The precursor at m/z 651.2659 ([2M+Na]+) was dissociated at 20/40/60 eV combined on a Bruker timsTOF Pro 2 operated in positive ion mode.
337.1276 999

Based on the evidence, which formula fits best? C16H18N4O3
Which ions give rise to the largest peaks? 337.1276 C16H18N4NaO3+
